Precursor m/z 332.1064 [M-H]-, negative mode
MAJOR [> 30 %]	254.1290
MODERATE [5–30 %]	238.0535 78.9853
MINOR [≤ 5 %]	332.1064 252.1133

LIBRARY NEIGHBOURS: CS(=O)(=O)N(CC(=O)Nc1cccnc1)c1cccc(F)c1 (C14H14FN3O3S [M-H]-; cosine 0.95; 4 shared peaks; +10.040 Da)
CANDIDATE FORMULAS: C9H13F6N7 (0.0 ppm), C9H22ClFN5O3P (+1.2 ppm), C13H23ClF3NOS (-1.3 ppm), C16H19N3O3S (-3.1 ppm); 33 CHNOPSFCl formulas within 5 ppm
FORMULA: C16H19N3O3S
PRECURSOR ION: C16H18N3O3S-
FRAGMENTS: 254.1290 C15H16N3O-, 238.0535 C11H12NO3S-, 78.9853 CH3O2S-
SMILES: c1ncccc1NC(=O)CN(c1cc(C)ccc1C)S(C)(=O)=O
NAME: 2-[2,5-dimethyl(methylsulfonyl)anilino]-N-(3-pyridinyl)acetamide
INSTRUMENT: Orbitrap ID-X
COLLISION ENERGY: NCE 20
